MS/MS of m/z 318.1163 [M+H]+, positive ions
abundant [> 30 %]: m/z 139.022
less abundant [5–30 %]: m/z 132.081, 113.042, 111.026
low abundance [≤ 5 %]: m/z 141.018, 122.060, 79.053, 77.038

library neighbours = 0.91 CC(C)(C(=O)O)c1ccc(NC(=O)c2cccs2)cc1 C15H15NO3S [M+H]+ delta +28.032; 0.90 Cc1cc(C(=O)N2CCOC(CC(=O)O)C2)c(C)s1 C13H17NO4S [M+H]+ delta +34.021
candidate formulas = C17H19NO3S (+1.4 ppm), C9H15F4N5O3 (-6.6 ppm), C15H18F3NOS (+9.2 ppm); 49 CHNOPSFCl formulas within 10 ppm
formula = C17H19NO3S
diagnostic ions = 77.038 = phenyl
rdbe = 9
name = 3-[4-(2,5-dimethylthiophene-3-amido)phenyl]-2-methylpropanoic acid
smiles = Cc1cc(C(=O)Nc2ccc(CC(C)C(=O)O)cc2)c(C)s1
instrument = Bruker timsTOF Pro 2
collision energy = 40 eV
ccs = 181.1
